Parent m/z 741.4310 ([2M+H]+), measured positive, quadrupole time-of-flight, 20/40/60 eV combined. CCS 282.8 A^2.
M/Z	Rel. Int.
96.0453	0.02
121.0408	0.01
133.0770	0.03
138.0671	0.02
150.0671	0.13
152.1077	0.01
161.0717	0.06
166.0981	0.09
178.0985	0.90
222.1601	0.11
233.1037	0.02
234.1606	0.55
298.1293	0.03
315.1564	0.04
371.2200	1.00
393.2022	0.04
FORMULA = C19H26N6O2
SMILES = Cc1cnc(C(=O)NCC2CC(=O)N(C(C)(C)C)C2c2cnn(C)c2)cn1
